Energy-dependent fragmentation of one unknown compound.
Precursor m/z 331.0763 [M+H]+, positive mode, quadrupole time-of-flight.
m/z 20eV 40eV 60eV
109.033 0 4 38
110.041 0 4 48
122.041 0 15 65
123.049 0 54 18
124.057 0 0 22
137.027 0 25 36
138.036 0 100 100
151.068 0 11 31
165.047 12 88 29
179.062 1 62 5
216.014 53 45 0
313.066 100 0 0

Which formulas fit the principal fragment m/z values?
313.066 C13H14FN2O4S+, 216.014 C8H7FNO3S+, 179.062 C9H8FN2O+, 151.068 C8H8FN2+, 124.057 C7H7FN+, 122.041 C7H5FN+, 110.041 C6H5FN+
Composition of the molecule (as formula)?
C13H15FN2O5S
Structure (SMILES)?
CS(=O)(=O)Nc1ccc(F)cc1C(=O)NC1CC(C(=O)O)C1
State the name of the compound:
(1s,3s)-3-(5-fluoro-2-methanesulfonamidobenzamido)cyclobutane-1-carboxylic acid
